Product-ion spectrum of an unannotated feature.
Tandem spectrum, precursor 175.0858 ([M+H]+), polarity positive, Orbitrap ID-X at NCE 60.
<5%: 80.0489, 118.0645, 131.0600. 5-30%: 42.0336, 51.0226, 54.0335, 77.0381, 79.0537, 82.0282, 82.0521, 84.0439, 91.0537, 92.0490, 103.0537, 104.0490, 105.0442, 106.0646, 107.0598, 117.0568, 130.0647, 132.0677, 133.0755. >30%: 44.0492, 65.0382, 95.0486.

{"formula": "C10H10N2O", "smiles": "CC1=NN(c2ccccc2)C(=O)C1", "name": "edaravone"}
